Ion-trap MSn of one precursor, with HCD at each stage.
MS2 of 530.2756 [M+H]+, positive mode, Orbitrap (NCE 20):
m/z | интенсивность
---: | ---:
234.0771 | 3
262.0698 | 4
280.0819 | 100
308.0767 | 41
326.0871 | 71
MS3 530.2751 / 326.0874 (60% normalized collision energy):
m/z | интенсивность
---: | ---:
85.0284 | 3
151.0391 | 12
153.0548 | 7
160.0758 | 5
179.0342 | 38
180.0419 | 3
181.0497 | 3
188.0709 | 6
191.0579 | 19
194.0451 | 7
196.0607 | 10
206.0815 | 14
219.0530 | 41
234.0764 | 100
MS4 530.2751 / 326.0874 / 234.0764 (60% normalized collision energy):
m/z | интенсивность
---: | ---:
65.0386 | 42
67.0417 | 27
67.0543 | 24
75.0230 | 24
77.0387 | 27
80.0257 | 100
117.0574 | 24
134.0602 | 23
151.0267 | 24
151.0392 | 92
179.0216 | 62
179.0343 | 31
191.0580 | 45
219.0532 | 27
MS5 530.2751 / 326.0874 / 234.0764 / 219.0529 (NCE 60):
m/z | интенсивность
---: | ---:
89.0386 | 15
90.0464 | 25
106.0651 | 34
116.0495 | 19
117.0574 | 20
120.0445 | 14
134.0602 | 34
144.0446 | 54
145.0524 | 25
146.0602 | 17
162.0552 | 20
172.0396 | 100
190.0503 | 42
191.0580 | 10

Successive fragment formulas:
C29H40NO8+, minus C15H24 gives C14H16NO8+, minus C2H4O4 gives C12H12NO4+, minus CH3 gives C11H9NO4+
- Identify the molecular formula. C29H39NO8
- Which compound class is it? Organic acids and derivatives > Carboxylic acids and derivatives > Amino acids, peptides, and analogues
- Any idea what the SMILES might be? COc1cc2c(c(O)c1OCC=C(C)CCC=C(C)CCC=C(C)C)CN(C(CCC(=O)O)C(=O)O)C2=O
